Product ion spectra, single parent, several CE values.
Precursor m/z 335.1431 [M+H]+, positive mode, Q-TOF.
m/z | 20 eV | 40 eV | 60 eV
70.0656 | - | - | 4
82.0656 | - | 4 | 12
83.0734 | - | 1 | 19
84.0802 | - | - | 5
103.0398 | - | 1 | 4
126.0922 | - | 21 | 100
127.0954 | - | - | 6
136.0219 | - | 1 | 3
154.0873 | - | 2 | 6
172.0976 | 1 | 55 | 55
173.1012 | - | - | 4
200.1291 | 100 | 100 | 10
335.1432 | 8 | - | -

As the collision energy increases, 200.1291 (C10H18NO3+) gives way to 126.0922 (C7H12NO+) as the dominant ion.
{"formula": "C17H22N2O3S", "smiles": "CCOC(=O)C(C)(O)CN1CCCC1c1nc2ccccc2s1"}
